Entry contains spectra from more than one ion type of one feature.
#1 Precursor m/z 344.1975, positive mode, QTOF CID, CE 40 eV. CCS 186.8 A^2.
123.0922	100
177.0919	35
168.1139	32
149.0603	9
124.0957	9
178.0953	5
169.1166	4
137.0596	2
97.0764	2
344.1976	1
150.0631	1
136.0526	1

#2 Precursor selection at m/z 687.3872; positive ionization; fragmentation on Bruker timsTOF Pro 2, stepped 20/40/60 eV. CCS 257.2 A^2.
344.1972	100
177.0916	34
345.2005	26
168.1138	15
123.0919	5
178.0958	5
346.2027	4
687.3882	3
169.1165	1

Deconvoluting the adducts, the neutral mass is 343.1902 from 344.1975 as [M+H]+; 343.1900 from 687.3872 as [2M+H]+.
Formula	C19H25N3O3
Fragments	from the [M+H]+ precursor, 177.0919 C11H13O2+, 168.1139 C8H14N3O+, 149.0603 C9H9O2+, 123.0922 C7H11N2+
Smiles	Cc1n[nH]c(C)c1C(C)C(=O)NC(C)(C)c1ccc2c(c1)OCCO2
